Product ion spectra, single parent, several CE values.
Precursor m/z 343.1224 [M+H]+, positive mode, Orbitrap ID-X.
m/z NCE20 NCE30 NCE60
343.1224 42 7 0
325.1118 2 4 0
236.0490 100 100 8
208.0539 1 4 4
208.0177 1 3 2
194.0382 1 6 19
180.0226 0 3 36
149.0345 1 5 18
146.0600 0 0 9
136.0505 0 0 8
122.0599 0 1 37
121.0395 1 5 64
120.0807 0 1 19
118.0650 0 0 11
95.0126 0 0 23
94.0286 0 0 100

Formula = C17H18N4O2S
Smiles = c1(-c2nnc(SCC(=O)Nc3ccccc3C)n2CC)ccco1
